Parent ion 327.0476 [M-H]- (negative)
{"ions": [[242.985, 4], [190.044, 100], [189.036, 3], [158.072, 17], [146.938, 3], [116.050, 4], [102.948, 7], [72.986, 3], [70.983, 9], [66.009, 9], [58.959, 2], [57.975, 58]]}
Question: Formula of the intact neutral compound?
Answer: C16H13ClN4S
Question: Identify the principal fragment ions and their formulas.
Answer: 158.072 C9H8N3-, 66.009 C2N3-, 57.975 CNS-
Question: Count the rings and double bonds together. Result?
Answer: 12
Question: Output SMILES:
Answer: Clc1ccccc1C1Nn2c(Cc3ccccc3)nnc2S1
Question: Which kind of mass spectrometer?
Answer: Orbitrap ID-X, MSn scans merged into one pseudo-MS2
Question: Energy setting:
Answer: NCE 15/20/40/60 merged
